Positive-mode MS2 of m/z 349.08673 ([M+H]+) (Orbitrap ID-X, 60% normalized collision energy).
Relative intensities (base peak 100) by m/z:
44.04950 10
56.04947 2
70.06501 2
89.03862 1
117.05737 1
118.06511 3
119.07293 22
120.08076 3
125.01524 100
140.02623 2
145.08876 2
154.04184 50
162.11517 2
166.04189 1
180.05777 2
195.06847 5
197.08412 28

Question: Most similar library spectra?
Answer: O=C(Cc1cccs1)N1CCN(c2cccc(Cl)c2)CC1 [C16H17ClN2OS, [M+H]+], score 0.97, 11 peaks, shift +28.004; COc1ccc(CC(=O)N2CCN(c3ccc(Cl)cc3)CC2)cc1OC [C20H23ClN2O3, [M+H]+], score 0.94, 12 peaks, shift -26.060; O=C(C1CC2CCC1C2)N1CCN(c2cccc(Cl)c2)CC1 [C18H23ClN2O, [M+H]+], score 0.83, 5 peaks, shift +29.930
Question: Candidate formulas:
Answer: C12H23F2O3PS2 (+0.1 ppm), C18H18Cl2N2O (-0.5 ppm), C14H13FN6O2S (-2.9 ppm), C14H10F6N4 (-4.3 ppm); 56 CHNOPSFCl formulas within 5 ppm
Question: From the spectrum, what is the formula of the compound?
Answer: C18H18Cl2N2O
Question: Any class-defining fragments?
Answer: 125.01524 = chlorobenzyl
Question: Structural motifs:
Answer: amide; aniline nitrogen; benzene ring; piperazine; aryl chloride
Question: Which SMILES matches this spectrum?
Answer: O=C(Cc1ccc(Cl)cc1)N1CCN(c2ccc(Cl)cc2)CC1
Question: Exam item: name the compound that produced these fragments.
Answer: 2-(4-chlorophenyl)-1-[4-(4-chlorophenyl)piperazin-1-yl]ethanone
